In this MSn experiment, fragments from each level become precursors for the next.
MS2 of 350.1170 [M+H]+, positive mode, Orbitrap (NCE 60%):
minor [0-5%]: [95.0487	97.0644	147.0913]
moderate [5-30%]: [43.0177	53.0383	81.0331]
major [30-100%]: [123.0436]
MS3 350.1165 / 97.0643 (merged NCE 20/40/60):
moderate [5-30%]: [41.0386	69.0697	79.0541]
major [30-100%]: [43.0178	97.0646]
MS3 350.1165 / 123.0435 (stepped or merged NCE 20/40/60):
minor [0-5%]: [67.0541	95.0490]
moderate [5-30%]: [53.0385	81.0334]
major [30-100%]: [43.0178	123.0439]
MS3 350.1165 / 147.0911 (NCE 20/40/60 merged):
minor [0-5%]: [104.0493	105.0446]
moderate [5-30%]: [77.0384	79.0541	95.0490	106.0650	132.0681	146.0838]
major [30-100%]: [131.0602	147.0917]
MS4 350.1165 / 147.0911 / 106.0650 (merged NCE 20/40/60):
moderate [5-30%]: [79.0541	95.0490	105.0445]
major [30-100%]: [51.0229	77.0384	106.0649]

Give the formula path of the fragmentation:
C16H20N3O4S+, minus C10H11N3O3S gives C6H9O+
C16H20N3O4S+, minus C9H13N3O2S gives C7H7O2+
C16H20N3O4S+, minus C7H9NO4S gives C9H11N2+, minus C2H3N gives C7H8N+
FORMULA: C16H19N3O4S
SMILES: Cc1cc(C(=O)NCCN2c3ccccc3N(C)S2(=O)=O)c(C)o1
